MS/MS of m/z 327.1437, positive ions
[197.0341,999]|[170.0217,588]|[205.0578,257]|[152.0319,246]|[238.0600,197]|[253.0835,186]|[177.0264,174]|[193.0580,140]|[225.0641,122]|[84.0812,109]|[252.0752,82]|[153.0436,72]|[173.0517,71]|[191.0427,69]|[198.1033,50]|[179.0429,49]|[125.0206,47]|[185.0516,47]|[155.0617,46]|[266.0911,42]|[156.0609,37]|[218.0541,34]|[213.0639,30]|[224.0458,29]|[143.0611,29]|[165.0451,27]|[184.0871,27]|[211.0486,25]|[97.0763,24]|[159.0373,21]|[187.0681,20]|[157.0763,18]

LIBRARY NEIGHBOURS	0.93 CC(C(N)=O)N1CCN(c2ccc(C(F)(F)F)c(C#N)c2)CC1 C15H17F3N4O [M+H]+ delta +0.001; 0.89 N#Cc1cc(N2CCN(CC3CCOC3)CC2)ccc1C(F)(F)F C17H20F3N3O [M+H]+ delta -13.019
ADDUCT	[M+H]+
NEUTRAL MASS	326.1354
FORMULA	C15H17F3N4O
SMILES	CC(C(N)=O)N1CCN(c2cc(C#N)ccc2C(F)(F)F)CC1
NAME	2-{4-[5-cyano-2-(trifluoromethyl)phenyl]piperazin-1-yl}propanamide
INSTRUMENT	Bruker timsTOF Pro 2
COLLISION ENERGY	60 eV
CCS	176.3
